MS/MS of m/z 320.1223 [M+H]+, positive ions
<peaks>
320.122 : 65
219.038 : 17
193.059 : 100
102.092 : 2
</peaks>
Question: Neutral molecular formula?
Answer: C13H16F3N3O3
Question: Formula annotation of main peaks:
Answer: 219.038 C8H6F3N2O2+, 193.059 C7H8F3N2O+
Question: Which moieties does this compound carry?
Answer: urea, pyridine, trifluoromethyl
Question: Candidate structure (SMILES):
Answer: CC1(NC(=O)Nc2ccnc(OCC(F)(F)F)c2)CCOC1
Question: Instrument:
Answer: Bruker timsTOF Pro 2
Question: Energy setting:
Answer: 20 eV
Question: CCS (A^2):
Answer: 169.8
